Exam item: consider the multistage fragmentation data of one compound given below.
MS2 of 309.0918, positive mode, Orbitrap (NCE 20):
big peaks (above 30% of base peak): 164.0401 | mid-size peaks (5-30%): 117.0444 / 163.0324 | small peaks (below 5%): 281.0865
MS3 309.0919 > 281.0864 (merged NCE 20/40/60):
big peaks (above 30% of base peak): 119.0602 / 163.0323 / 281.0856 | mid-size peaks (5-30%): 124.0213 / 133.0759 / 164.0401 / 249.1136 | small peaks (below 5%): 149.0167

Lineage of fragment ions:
C15H13N6S+ -(N2)-> C15H13N4S+
Question: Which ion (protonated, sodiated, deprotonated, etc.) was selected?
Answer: [M+H]+
Question: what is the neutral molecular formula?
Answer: C15H12N6S
Question: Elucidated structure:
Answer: Cn1c(Sc2nnnn2-c2ccccc2)nc2ccccc21
